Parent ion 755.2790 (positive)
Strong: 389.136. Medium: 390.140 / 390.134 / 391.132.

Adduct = [2M+Na]+
Formula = C17H23ClN4O3
Instrument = Bruker timsTOF Pro 2
Collision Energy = 20 eV
Ccs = 264.7
